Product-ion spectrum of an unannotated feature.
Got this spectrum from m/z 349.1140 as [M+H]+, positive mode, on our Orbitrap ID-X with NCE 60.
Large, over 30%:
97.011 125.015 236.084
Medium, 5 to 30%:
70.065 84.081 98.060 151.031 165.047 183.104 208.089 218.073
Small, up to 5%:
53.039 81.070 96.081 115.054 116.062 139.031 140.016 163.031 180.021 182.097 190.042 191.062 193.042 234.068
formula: C18H21ClN2OS
smiles: O=C(NCc1cccs1)N1CCCCC(c2ccc(Cl)cc2)C1
